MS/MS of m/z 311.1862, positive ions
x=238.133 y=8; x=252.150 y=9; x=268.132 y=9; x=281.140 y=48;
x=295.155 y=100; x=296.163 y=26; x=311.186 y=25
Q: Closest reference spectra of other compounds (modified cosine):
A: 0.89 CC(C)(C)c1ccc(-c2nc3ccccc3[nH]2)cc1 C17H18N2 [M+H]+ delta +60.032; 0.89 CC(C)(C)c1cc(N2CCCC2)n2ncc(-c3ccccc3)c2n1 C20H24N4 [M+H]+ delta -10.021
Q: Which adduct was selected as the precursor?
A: [M+H]+
Q: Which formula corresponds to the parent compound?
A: C18H22N4O
Q: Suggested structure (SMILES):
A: C(N)(=O)c1ccc(Nc2cc(C(C)(C)C)nc(C3CC3)n2)cc1
Q: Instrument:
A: Orbitrap ID-X
Q: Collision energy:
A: NCE 60%
